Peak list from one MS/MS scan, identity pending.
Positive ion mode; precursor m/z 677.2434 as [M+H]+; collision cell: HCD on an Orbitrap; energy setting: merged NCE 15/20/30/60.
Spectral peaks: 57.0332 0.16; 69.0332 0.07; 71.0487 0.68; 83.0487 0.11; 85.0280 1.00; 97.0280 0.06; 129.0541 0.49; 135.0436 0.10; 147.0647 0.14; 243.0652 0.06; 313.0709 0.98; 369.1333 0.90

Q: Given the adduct [M+H]+, what is the neutral mass? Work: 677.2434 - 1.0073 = 676.2361 Da.
Candidates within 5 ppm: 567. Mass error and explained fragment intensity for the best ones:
C38H33F5N2O4 +0.1 ppm, 100%
C31H36N10O4S2 -0.2 ppm, 100%
C33H40O15 -0.9 ppm, 100%
Fragment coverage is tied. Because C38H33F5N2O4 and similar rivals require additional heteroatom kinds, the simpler C33H40O15 is chosen (-0.9 ppm; RDBE 14).
Explained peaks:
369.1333 C21H21O6+, loss of C12H20O9
313.0709 C17H13O6+, loss of C16H28O9
147.0647 C6H11O4+, loss of C27H30O11
129.0541 C6H9O3+, loss of C27H32O12
85.0280 C4H5O2+, loss of C29H36O13
71.0487 C4H7O+, loss of C29H34O14
57.0332 C3H5O+, loss of C30H36O14
Confirmed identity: Sagittatoside A, C33H40O15, COc1ccc(-c2oc3c(CC=C(C)C)c(O)cc(O)c3c(=O)c2OC2OC(C)C(O)C(O)C2OC2OC(CO)C(O)C(O)C2O)cc1
Which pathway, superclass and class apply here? Shikimates and Phenylpropanoids > Flavonoids > Flavonols
